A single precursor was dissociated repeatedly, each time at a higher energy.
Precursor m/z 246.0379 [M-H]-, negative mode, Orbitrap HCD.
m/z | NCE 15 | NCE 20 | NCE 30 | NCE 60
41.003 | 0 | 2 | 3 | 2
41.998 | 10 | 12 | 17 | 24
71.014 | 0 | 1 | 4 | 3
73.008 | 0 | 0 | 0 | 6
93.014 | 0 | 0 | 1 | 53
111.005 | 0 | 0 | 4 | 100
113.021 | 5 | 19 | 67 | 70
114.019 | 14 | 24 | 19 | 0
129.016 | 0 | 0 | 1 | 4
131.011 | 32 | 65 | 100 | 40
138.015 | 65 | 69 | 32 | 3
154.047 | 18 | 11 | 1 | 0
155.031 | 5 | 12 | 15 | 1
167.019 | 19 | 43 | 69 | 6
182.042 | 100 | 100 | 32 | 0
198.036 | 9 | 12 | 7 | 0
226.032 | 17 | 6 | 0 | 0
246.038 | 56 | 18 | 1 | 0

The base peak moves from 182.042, C9H6F2NO-, at the lowest energy to 111.005, C6HF2-, at the highest.
Q: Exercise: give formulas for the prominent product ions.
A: 226.032 C10H6F2NO3-, 198.036 C9H6F2NO2-, 182.042 C9H6F2NO-, 167.019 C8H3F2NO-, 154.047 C8H6F2N-, 138.015 C7H2F2N-, 131.011 C6H2F3-, 114.019 C4H4NO3-
Q: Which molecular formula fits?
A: C10H8F3NO3
Q: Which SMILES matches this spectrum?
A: c1(F)c(F)ccc(C(=O)NC(C)C(=O)O)c1F
